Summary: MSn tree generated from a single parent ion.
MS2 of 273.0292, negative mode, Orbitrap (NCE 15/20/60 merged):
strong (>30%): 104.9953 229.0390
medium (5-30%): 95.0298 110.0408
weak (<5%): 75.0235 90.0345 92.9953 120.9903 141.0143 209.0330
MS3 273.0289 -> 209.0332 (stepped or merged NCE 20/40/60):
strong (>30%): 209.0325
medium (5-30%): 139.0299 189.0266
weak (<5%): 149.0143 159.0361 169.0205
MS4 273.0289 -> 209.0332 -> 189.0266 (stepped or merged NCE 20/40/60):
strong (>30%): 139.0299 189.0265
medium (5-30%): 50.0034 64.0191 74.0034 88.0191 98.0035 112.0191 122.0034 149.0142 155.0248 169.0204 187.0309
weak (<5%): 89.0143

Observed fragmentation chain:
C11H5F4N2O2- -(CHFO2)-> C10H4F3N2- -(FH)-> C10H3F2N2-
{"adduct": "[M-H]-", "formula": "C11H6F4N2O2", "name": "1-(2-fluorophenyl)-5-(trifluoromethyl)-1H-pyrazole-4-carboxylic acid", "smiles": "O=C(O)c1cnn(-c2ccccc2F)c1C(F)(F)F"}
